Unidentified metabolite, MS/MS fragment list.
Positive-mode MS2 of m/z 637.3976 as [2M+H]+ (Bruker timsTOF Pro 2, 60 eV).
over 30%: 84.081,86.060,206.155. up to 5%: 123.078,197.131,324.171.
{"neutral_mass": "318.1943", "precursor_ion": "C36H53N4O6+", "fragments": "206.155 C13H20NO+; 86.060 C4H8NO+; 84.081 C5H10N+", "formula": "C18H26N2O3", "rdbe": "7", "smiles": "Cc1cccc(C)c1OC1CCN(C(=O)C2COCCN2)CC1"}
